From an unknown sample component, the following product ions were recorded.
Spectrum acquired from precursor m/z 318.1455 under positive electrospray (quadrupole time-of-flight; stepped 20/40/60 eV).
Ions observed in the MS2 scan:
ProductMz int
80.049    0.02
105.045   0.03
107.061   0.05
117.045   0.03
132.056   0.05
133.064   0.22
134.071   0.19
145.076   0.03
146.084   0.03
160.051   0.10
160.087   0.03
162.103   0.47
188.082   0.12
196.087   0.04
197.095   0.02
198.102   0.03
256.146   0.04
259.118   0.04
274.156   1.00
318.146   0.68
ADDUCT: [M+H]+
FORMULA: C16H19N3O4
NAME: 4-[(1-ethyl-1H-indazol-6-yl)carbamoyl]oxane-4-carboxylic acid
SMILES: n1(CC)ncc2ccc(NC(=O)C3(C(=O)O)CCOCC3)cc21
